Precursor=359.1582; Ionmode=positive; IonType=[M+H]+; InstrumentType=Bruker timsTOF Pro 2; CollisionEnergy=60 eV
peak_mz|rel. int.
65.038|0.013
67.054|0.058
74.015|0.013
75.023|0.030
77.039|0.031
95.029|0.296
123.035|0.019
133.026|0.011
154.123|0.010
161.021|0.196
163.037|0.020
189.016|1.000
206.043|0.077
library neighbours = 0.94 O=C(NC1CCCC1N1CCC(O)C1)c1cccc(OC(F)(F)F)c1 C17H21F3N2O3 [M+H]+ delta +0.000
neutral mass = 358.1504
candidate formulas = C17H21F3N2O3 (+1.4 ppm), C14H26Cl2F2N4 (+1.9 ppm), C20H18N6O (-9.2 ppm); 74 CHNOPSFCl formulas within 10 ppm
formula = C17H21F3N2O3
diagnostic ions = 77.039 = phenyl
smiles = O=C(NC1CCCC1N1CCC(O)C1)c1ccc(OC(F)(F)F)cc1
